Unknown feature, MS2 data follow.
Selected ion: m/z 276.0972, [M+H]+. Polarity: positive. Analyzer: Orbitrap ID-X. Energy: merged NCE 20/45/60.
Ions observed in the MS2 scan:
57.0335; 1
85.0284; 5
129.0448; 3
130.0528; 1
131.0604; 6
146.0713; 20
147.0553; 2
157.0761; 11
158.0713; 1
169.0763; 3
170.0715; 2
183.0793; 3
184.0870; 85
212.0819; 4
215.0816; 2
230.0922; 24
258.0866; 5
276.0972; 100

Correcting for [M+H]+, the parent compound comes out at 276.0972 - 1.0073 = 275.0899 Da.
Formula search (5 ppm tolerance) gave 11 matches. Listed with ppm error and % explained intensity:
C8H13F4N3O3 +2.3 ppm, 57%
C14H14FN3S +2.5 ppm, 76%
C13H13N3O4 -2.5 ppm, 97%
No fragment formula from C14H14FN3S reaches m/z 230.0922, yet C13H13N3O4 explains it as C12H12N3O2+.
Formula C13H13N3O4 matches the most product ion signal (-2.5 ppm, 9 rings plus double bonds).
Interpretation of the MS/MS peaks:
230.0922 C12H12N3O2+, loss of formic acid (or H2O + CO) (CH2O2)
184.0870 C11H10N3+, loss of C2H4O4
157.0761 C10H9N2+, loss of C3H5NO4
146.0713 C8H8N3+, loss of C5H6O4
131.0604 C8H7N2+, loss of C5H7NO4
Possible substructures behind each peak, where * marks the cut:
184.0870 *CCC(*)Nc1ncnc2ccccc12
146.0713 *Nc1ncnc2ccccc12
131.0604 *c1ncnc2ccccc12
Result: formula C13H13N3O4, SMILES O=C(O)CCC(Nc1ncnc2ccccc12)C(=O)O
